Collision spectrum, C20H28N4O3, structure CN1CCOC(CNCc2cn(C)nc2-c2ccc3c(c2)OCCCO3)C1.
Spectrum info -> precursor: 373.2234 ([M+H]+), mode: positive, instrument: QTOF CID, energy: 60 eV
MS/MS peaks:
-----
116.0513	25,
130.0662	27,
144.0514	18,
145.0765	38 [C9H9N2+],
157.0768	47 [C10H9N2+],
159.0552	32 [C9H7N2O+],
160.0419	23,
161.0486	32,
173.0727	44 [C10H9N2O+],
174.0556	44,
174.0814	26 [C10H10N2O+],
185.0721	73 [C11H9N2O+],
187.0524	41,
188.0710	17,
201.0687	23,
202.0794	100,
215.0831	33 [C12H11N2O2+],
228.0905	20 [C13H12N2O2+],
243.1136	89 [C14H15N2O2+]
-----
CCS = 186.1
